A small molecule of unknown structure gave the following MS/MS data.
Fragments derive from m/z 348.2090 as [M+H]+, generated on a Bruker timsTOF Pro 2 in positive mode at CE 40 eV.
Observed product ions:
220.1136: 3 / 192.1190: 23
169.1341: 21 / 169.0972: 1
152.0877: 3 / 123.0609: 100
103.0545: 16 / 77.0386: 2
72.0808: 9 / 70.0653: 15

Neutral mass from [M+H]+: 348.2090 - 1.0073 = 347.2017 Da.
Elemental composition C19H26FN3O2 (+2.4 ppm, RDBE 8), picked from 28 formulas within 10 ppm.
Which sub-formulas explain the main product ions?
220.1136 C13H15FNO+, loss of C6H12N2O
192.1190 C12H15FN+, loss of C7H12N2O2
152.0877 C9H11FN+, loss of C10H16N2O2
123.0609 C8H8F+, loss of C11H19N3O2
103.0545 C8H7+, loss of C11H20FN3O2
72.0808 C4H10N+, loss of C15H17FN2O2
70.0653 C4H8N+, loss of C15H19FN2O2; pyrrolinium (proline/pyrrolidine immonium)
Fragment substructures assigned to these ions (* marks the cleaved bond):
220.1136 *C(=O)CN(CCc1ccc(F)cc1)C1CC1
192.1190 *CN(CCc1ccc(F)cc1)C1CC1
152.0877 *CN(*)CCc1ccc(F)cc1
123.0609 *CCc1ccc(F)cc1
Compound: O=C(CN(CCc1ccc(F)cc1)C1CC1)NCC(=O)N1CCCC1; Formula: C19H26FN3O2
